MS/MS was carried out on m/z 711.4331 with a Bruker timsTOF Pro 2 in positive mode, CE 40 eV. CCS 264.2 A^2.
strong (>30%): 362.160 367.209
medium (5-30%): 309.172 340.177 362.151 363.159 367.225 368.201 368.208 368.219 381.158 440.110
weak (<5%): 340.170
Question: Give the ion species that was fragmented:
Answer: [2M+Na]+
Question: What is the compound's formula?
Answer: C19H28N4O2
Question: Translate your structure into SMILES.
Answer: CC(C)n1c(CCNC(=O)C(N)C2CCOCC2)nc2ccccc21
